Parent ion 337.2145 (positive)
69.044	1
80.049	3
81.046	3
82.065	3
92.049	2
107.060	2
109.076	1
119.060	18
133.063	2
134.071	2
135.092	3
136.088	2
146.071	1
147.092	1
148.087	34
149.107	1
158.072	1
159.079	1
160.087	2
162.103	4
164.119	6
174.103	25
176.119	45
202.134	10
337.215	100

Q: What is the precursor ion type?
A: [M+H]+
Q: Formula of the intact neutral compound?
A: C19H24N6
Q: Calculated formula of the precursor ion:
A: C19H25N6+
Q: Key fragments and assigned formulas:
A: 202.134 C12H16N3+; 176.119 C10H14N3+; 174.103 C10H12N3+; 164.119 C9H14N3+; 162.103 C9H12N3+; 148.087 C8H10N3+; 119.060 C7H7N2+
Q: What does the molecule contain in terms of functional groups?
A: pyrimidine
Q: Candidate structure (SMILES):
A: c1cc(N2CCCN(c3ccnc(C4CC4)n3)CC2)nc(C2CC2)n1
Q: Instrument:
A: Bruker timsTOF Pro 2
Q: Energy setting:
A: 20/40/60 eV combined
Q: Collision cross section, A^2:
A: 175.7
